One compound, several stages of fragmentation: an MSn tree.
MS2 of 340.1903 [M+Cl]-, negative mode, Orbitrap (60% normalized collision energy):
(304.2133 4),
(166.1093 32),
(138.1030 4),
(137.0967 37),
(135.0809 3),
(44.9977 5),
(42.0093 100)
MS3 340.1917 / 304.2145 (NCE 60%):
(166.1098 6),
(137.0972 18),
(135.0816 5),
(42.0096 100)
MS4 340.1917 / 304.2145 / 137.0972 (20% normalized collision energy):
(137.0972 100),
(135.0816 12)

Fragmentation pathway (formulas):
C16H27ClN5O-, minus ClH gives C16H26N5O-, minus C7H13N5 gives C9H13O-
Formula: C16H27N5O
Smiles: CC1CCCCC1CC(=O)N1CCCC(Cc2nn[nH]n2)C1
